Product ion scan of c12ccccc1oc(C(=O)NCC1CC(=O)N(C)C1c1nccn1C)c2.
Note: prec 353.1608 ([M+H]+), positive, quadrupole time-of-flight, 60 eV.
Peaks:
82.065:39[C5H8N+] 83.060:28[C4H7N2+] 89.038:8[C7H5+] 110.060:100[C6H8NO+] 121.076:28[C7H9N2+] 133.076:21[C8H9N2+] 145.029:22[C9H5O2+] 149.071:7[C8H9N2O+]
Collision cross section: 188.1
